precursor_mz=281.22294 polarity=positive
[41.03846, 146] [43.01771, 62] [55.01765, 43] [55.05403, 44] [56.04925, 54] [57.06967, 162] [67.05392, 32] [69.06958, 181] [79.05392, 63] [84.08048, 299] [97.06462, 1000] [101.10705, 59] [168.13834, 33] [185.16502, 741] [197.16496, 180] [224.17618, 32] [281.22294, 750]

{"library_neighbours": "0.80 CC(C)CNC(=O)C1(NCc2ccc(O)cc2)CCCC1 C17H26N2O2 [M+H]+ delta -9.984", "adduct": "[M+H]+", "formula": "C16H28N2O2", "smiles": "N(C(=O)C1CC1(C)C)C1CCN(C(=O)CC(C)C)CC1", "instrument": "Orbitrap ID-X", "collision_energy": "NCE 15/20/30/60 merged"}
